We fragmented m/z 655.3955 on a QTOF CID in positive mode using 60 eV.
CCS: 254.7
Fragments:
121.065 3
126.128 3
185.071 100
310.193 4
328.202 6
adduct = [2M+H]+
formula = C19H25N3O2
smiles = Cn1cc(C(=O)N2CCC(O)CC(C)(C)C2)c(-c2ccccc2)n1
